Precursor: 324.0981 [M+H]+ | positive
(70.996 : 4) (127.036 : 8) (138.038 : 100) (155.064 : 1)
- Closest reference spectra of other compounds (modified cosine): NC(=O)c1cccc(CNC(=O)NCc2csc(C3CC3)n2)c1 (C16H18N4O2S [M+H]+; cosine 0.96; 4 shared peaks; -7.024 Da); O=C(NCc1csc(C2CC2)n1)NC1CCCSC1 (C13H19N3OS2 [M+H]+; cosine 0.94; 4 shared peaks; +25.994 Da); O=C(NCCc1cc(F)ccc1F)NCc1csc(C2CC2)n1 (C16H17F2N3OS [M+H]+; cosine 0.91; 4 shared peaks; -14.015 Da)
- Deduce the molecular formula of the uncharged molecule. C15H15F2N3OS
- Interpreted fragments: 127.036 C7H5F2+
- Suggested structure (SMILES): O=C(NCc1csc(C2CC2)n1)NCc1cc(F)ccc1F
- Which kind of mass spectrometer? Bruker timsTOF Pro 2
- Collision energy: 40 eV
- CCS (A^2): 171.3
